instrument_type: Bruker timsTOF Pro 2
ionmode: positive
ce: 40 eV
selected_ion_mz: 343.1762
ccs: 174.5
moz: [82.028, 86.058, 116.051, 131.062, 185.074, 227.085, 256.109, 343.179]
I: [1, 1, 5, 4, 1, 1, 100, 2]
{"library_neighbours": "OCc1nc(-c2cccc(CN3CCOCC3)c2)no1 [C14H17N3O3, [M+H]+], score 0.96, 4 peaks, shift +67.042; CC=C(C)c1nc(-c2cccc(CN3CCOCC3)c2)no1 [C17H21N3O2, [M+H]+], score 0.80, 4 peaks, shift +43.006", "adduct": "[M+H]+", "candidate_formulas": "C18H22N4O3 (-0.8 ppm), C13H22F4N4O2 (+3.0 ppm), C15H23FN4O4 (-4.1 ppm), C11H27FN6OS2 (+5.1 ppm), C16H29F3S2 (+7.7 ppm); 47 CHNOPSFCl formulas within 10 ppm", "formula": "C18H22N4O3", "fragments": "256.109 C14H14N3O2+; 131.062 C8H7N2+; 116.051 C8H6N+", "smiles": "C1COCCN1Cc1cccc(-c2noc(C3CCC(=O)NC3)n2)c1"}
